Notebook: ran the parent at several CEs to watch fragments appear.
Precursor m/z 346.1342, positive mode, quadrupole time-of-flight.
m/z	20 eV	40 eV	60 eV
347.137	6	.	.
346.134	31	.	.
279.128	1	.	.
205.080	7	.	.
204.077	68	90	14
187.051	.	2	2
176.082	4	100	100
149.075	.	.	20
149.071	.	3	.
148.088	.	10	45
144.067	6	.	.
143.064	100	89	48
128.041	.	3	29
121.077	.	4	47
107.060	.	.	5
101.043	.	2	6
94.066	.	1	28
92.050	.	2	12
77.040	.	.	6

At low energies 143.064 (C6H11N2S+) dominates the spectrum; 176.082 (C9H10N3O+) does so at high energies.
{"adduct": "[M+H]+", "fragments": "204.077 C10H10N3O2+, 176.082 C9H10N3O+, 148.088 C8H10N3+, 143.064 C6H11N2S+, 128.041 C5H8N2S+", "formula": "C16H19N5O2S", "smiles": "CCc1nc(NC(=O)Cc2c(C)nc3cc(=O)[nH]n3c2C)sc1C", "name": "2-{5,7-dimethyl-2-oxo-1H,2H-pyrazolo[1,5-a]pyrimidin-6-yl}-N-(4-ethyl-5-methyl-1,3-thiazol-2-yl)acetamide"}
